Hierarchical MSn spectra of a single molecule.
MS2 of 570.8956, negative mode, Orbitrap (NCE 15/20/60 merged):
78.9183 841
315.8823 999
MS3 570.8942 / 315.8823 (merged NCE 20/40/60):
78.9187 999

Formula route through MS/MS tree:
C16H7Br2F6N6O-, minus C9H3F6NO gives C7H4Br2N5-
{"adduct": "[M-H]-", "formula": "C16H8Br2F6N6O", "smiles": "O=C(Nc1cc(C(F)(F)F)cc(C(F)(F)F)c1)Nc1c(Br)cc(Br)cc1-c1nn[nH]n1"}
